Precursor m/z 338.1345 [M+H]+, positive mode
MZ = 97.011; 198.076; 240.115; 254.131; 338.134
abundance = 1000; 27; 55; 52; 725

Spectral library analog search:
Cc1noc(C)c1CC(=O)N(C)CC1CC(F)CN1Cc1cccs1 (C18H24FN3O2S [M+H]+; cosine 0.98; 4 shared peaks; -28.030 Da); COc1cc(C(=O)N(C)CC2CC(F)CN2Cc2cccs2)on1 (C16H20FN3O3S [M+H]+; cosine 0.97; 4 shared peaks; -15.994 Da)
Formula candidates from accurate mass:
C18H24ClNOS (+1.5 ppm), C10H19F4N3O5 (+3.4 ppm), C16H20FN3O2S (+3.6 ppm), C13H24ClF4NS (+5.4 ppm), C10H20ClF4N5O (-6.0 ppm); 58 CHNOPSFCl formulas within 10 ppm
Determine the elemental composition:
C16H20FN3O2S
SMILES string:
Cc1cc(C(=O)N(C)CC2CC(F)CN2Cc2cccs2)on1
Which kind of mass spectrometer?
Bruker timsTOF Pro 2
Which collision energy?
20 eV
